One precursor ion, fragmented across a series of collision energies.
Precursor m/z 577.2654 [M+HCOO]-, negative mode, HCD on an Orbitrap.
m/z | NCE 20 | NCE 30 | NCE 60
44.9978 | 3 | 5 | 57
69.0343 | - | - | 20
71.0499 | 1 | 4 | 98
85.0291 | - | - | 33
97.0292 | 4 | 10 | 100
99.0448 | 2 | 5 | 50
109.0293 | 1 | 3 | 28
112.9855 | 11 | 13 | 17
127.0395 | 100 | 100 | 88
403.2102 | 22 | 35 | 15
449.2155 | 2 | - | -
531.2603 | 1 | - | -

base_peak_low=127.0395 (C6H7O3-); base_peak_high=97.0292 (C5H5O2-)
formula: C29H40O9
np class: Terpenoids > Steroids > Cardenolides
smiles: C(=O)C12CC3OC4(O)C(O)CC(C)OC4OC3CC1CCC1C2CCC2(C)C(C3=CC(=O)OC3)CCC12O
